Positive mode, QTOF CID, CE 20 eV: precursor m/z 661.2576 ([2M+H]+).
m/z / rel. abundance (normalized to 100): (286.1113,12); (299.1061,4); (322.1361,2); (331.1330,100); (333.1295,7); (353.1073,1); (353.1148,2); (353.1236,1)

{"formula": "C14H22N2O5S", "groups": "amide; methoxy; sulfonamide; benzene ring", "smiles": "COCCN(C(C)C(N)=O)S(=O)(=O)c1ccc(OC)c(C)c1", "name": "2-[N-(2-methoxyethyl)-4-methoxy-3-methylbenzenesulfonamido]propanamide"}
